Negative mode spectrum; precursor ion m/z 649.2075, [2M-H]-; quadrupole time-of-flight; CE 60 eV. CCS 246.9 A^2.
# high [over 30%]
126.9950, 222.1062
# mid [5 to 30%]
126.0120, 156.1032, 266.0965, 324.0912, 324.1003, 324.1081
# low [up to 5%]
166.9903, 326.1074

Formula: C16H20ClNO4
Which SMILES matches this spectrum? O=C(O)CC1CCCN(C(=O)COc2ccc(Cl)cc2)CC1
Substance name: 2-{1-[2-(4-chlorophenoxy)acetyl]azepan-4-yl}acetic acid
